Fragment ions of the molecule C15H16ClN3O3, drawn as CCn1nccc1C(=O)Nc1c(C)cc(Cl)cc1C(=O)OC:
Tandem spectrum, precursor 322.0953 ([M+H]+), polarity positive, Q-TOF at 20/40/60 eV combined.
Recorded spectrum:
strong (>30%): 95.024 [C4H3N2O+] 123.056 [C6H7N2O+] 322.096 [C15H17ClN3O3+]
medium (5-30%): 138.011 [C7H5ClN+] 194.001 [C9H5ClNO2+] 262.038 [C12H9ClN3O2+] 290.069 [C14H13ClN3O2+]
